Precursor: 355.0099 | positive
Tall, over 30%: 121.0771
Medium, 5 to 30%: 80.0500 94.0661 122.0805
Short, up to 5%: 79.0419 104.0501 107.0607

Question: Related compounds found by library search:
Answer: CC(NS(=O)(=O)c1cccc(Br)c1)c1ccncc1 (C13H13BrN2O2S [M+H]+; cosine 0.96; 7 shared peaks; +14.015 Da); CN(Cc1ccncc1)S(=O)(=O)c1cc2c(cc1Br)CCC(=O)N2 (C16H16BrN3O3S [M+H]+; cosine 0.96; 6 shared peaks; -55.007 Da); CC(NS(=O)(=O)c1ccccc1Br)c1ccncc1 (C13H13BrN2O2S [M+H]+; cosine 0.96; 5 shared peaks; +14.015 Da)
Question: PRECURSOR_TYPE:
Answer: [M+H]+
Question: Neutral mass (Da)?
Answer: 354.0038
Question: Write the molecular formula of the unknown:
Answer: C14H15BrN2O2S
Question: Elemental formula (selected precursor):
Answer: C14H16BrN2O2S+
Question: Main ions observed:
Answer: 121.0771 C7H9N2+, 94.0661 C6H8N+, 80.0500 C5H6N+
Question: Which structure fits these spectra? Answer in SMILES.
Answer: Cc1cc(Br)cc(S(=O)(=O)NC(C)c2ccncc2)c1
Question: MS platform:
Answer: Bruker timsTOF Pro 2
Question: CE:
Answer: 40 eV
Question: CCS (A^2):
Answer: 178.4
